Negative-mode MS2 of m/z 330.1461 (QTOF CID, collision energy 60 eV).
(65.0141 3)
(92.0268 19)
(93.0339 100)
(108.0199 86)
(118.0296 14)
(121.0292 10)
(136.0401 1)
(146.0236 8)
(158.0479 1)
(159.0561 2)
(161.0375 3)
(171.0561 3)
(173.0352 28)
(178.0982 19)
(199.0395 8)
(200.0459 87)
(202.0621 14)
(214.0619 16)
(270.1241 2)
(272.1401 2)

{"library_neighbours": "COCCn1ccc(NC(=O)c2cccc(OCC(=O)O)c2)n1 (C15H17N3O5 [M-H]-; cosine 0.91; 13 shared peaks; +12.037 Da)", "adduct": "[M-H]-", "neutral_mass": "331.1532", "formula": "C17H21N3O4", "groups": "carboxylic acid, amide, benzene ring, pyrazole", "smiles": "CC(C)CCn1ccc(NC(=O)c2cccc(OCC(=O)O)c2)n1"}
